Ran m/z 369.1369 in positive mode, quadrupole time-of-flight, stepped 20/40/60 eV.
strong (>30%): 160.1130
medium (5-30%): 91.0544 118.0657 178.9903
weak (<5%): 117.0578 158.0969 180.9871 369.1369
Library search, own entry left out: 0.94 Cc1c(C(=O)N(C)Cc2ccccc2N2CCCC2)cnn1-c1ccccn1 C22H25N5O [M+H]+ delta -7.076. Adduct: [M+H]+. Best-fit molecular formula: C21H21ClN2O2. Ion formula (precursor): C21H22ClN2O2+. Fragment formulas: 178.9903 C9H4ClO2+; 160.1130 C11H14N+; 118.0657 C8H8N+. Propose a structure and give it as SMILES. CN(Cc1ccccc1N1CCCC1)C(=O)c1cc2cc(Cl)ccc2o1.
